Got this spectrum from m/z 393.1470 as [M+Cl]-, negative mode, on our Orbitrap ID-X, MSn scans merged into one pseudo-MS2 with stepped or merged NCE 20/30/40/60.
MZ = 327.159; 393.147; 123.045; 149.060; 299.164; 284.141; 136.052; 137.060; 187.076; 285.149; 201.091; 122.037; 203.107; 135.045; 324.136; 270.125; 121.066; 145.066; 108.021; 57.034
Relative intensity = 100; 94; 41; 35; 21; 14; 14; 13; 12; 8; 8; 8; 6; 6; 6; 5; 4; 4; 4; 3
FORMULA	C21H26O5
FRAGMENTS	327.159 C20H23O4-, 299.164 C19H23O3-, 284.141 C18H20O3-, 187.076 C12H11O2-, 149.060 C9H9O2-, 137.060 C8H9O2-, 136.052 C8H8O2-, 123.045 C7H7O2-
CLASS	Lipids and lipid-like molecules > Steroids and steroid derivatives > Hydroxysteroids
SMILES	CC12C=CC(=O)C=C1CCC1C2C(=O)CC2(C)C1CCC2(O)C(=O)CO
NAME	prednisone
